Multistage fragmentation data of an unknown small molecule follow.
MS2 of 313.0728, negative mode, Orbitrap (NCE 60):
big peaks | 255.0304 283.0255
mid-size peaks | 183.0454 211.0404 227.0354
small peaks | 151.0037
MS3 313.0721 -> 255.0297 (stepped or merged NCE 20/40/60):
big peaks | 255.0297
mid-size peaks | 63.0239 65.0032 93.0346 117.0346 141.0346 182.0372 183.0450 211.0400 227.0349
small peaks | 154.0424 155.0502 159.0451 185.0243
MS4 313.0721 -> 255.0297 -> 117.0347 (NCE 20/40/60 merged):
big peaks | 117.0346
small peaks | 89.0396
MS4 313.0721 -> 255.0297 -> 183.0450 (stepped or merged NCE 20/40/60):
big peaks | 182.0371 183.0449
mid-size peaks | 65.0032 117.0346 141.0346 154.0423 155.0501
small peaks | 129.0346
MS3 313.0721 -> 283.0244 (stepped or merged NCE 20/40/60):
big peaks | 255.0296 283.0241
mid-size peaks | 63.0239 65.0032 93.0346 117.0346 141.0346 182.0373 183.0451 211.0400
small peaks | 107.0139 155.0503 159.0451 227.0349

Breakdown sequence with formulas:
C17H13O6- -(C3H6O)-> C14H7O5-
C17H13O6- -(C2H6)-> C15H7O6-
Precursor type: [M-H]-. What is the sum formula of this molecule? C17H14O6. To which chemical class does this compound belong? Phenylpropanoids and polyketides > Flavonoids. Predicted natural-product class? Shikimates and Phenylpropanoids; Flavonoids. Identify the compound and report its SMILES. c1(O)ccc(-c2oc3cc(OC)cc(O)c3c(=O)c2OC)cc1. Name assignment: Kumatakenin.
